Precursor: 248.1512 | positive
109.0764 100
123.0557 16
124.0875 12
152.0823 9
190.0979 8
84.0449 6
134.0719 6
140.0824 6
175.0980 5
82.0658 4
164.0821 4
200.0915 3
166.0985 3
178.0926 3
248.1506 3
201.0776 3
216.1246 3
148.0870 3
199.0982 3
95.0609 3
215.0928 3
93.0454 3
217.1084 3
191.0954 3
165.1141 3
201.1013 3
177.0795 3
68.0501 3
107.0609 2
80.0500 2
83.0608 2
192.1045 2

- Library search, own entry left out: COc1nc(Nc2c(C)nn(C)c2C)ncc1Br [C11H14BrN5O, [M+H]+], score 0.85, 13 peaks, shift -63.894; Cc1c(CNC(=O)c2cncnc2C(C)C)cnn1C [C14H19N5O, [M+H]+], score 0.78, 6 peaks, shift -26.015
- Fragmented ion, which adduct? [M+H]+
- What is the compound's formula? C12H17N5O
- Major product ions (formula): 216.1246 C11H14N5+; 201.0776 C10H9N4O+; 199.0982 C11H11N4+; 140.0824 C6H10N3O+; 124.0875 C6H10N3+; 123.0557 C6H7N2O+; 109.0764 C6H9N2+
- SMILES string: COc1cc(C)nc(Nc2c(C)nn(C)c2C)n1
- Instrument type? Bruker timsTOF Pro 2
- Which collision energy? 40 eV
- Collision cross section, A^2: 157.2
